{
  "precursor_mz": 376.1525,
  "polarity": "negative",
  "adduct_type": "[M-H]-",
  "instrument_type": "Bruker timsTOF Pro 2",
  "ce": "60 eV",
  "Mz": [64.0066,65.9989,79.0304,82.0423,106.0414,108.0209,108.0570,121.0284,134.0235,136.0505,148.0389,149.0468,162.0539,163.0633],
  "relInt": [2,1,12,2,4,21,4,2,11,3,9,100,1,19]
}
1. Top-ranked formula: C19H19N7O2
2. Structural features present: amide, benzene ring, pyrazole, pyrimidine
3. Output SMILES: c1cc(NC(=O)Cn2cnc3c(cnn3C)c2=O)n(CCc2ccccc2)n1
